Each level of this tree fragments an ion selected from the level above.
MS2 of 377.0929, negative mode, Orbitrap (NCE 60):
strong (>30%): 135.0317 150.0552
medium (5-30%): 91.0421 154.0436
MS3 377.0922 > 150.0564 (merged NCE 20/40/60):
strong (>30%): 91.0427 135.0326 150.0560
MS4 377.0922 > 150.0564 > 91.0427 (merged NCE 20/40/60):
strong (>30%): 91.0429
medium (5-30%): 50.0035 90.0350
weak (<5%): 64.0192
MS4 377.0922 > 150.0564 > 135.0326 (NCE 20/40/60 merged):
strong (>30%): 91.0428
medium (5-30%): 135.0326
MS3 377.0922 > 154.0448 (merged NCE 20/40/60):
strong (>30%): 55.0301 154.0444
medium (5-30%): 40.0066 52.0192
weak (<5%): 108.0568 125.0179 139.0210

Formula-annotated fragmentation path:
C16H17N4O5S- -(C8H9N3O3S)-> C8H8NO2- -(C2H3O2)-> C6H5N-
C16H17N4O5S- -(C8H9N3O3S)-> C8H8NO2- -(CH3)-> C7H5NO2-
C16H17N4O5S- -(C10H9NO5)-> C6H8N3S-
What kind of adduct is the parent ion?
[M+HCOO]-
Which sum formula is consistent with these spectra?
C15H16N4O3S
Best-matching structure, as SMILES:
COC(=O)c1ccc(NC(=O)Nc2c3c(nn2C)CSC3)cc1
